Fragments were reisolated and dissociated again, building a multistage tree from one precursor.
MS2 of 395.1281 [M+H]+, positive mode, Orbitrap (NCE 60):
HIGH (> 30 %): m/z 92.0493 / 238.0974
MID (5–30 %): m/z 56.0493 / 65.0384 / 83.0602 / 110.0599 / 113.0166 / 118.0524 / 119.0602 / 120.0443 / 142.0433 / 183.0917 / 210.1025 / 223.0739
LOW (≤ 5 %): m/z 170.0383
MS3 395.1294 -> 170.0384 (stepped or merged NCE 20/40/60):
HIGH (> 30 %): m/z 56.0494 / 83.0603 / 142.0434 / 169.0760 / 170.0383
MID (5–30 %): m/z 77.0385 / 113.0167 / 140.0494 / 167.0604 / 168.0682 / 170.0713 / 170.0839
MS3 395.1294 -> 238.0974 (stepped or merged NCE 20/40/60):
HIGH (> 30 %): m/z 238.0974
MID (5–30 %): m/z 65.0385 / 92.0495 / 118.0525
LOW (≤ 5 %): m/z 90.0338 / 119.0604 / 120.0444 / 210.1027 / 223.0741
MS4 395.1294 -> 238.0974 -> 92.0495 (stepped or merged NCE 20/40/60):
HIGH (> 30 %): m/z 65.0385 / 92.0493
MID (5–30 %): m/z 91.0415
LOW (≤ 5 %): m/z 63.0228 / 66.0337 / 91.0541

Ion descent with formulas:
C19H19N6O2S+ -(C13H11N3O)-> C6H8N3OS+
C19H19N6O2S+ -(C5H7N3OS)-> C14H12N3O+
Molecular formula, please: C19H18N6O2S. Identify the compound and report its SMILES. CCc1nnc(NC(=O)COc2ccc(C)cc2-n2nc3ccccc3n2)s1. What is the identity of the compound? 2-[2-(2H-1,2,3-benzotriazol-2-yl)-4-methylphenoxy]-N-(5-ethyl-1,3,4-thiadiazol-2-yl)acetamide.
